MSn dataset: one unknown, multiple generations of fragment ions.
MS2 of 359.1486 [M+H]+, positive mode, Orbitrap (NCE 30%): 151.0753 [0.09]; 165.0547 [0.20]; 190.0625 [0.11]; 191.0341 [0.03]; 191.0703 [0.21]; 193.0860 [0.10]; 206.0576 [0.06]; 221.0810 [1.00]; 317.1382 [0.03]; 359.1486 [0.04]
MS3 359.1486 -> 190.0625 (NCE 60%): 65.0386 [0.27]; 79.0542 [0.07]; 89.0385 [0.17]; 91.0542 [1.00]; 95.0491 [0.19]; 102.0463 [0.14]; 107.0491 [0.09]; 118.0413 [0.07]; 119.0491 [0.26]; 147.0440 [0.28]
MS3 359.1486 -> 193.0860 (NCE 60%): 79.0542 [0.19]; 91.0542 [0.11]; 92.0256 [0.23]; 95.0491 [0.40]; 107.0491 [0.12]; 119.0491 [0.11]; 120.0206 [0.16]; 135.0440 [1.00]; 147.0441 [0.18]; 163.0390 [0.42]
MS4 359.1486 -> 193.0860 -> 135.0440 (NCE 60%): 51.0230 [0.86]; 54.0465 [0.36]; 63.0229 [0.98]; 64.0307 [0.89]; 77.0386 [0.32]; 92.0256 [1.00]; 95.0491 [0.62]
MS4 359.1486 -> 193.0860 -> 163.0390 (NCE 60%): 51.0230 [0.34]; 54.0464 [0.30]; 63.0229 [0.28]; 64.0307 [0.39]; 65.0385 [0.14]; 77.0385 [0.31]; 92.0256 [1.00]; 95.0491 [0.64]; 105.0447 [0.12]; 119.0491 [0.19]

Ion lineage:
C20H23O6+ -(C9H13O3)-> C11H10O3+
C20H23O6+ -(C9H10O3)-> C11H13O3+ -(C3H6O)-> C8H7O2+
C20H23O6+ -(C9H10O3)-> C11H13O3+ -(C2H6)-> C9H7O3+
{"formula": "C20H22O6", "class": "Chalcones and dihydrochalcones", "name": "MD2-IN-1", "smiles": "COc1ccc(C(=O)C=Cc2cc(OC)c(OC)c(OC)c2)cc1OC"}
